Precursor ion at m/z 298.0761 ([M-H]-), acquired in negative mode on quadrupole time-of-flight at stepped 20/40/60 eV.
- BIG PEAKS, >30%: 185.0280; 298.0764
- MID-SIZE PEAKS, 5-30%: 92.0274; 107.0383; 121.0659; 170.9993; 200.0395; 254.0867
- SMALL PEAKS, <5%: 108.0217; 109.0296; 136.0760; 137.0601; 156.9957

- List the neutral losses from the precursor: CO2 (carbon dioxide) to 254.0867
- What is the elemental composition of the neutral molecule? C13H17NO5S
- Tentative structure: C1C(NS(=O)(=O)c2cccc(OCC)c2)CC1C(=O)O
- Compound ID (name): 3-(3-ethoxybenzenesulfonamido)cyclobutane-1-carboxylic acid
